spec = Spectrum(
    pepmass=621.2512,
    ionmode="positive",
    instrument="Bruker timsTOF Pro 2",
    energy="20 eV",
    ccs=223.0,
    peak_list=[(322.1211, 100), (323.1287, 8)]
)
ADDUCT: [2M+Na]+
NEUTRAL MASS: 299.1304
FORMULA: C13H21N3O3S
PRECURSOR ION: C26H42N6NaO6S2+
RDBE: 5
